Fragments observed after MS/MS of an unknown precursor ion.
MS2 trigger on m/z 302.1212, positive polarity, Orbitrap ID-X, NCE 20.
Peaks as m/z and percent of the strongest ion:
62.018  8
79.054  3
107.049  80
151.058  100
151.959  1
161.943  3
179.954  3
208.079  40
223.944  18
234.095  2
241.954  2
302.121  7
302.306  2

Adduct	[M+H-H2O]+
Neutral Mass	319.1242
Precursor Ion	C17H20NO2S+
Fragments	208.079 C11H14NOS+; 151.058 C9H11S+; 107.049 C7H7O+; 79.054 C6H7+
Formula	C17H21NO3S
Rdbe	8
Smiles	O=C(NCCC(O)c1ccco1)C1(c2cccs2)CCCC1
